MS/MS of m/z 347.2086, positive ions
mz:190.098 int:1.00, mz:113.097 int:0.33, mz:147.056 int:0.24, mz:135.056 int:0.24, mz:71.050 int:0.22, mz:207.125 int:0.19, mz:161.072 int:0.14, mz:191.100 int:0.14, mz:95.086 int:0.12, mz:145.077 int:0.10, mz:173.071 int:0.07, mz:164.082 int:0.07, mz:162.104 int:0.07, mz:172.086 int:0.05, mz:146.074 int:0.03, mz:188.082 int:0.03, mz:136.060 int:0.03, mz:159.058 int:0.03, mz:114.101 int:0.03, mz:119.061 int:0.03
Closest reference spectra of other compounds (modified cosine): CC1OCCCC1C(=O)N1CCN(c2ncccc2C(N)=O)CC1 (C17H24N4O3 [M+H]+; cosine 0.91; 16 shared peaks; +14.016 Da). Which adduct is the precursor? [M+H]+. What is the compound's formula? C18H26N4O3. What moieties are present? amide, pyridine, piperazine. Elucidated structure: CCC1OCCCC1C(=O)N1CCN(c2ncccc2C(N)=O)CC1. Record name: 2-[4-(2-ethyloxane-3-carbonyl)piperazin-1-yl]pyridine-3-carboxamide. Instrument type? Bruker timsTOF Pro 2. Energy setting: 40 eV. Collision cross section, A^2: 182.1.
